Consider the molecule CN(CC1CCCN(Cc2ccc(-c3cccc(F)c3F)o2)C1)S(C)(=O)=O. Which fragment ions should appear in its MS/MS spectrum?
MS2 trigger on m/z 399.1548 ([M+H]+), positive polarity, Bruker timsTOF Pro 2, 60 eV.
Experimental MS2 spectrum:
- strong (30-100%): 193.046 [C11H7F2O+], 164.044 [C10H6F2+], 145.045 [C10H6F+]
- medium (5-30%): 141.015, 115.055
- weak (0-5%): 173.051, 163.036 [C10H5F2+], 125.039, 113.020 [C6H3F2+]
